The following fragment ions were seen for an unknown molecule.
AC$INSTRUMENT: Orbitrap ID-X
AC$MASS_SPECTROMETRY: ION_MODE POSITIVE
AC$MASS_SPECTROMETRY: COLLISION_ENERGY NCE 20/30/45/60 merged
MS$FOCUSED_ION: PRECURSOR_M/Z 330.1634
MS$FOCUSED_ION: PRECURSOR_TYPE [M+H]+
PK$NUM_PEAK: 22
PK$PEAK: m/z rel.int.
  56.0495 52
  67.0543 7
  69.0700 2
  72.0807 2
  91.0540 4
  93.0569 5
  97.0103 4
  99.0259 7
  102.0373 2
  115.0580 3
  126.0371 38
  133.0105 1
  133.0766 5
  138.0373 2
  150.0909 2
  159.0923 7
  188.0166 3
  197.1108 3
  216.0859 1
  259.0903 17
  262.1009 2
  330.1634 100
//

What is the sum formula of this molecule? C18H23N3OS. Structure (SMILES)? Cc1nc2ccccc2n1C1CN(C(=O)CSC2CCCC2)C1.
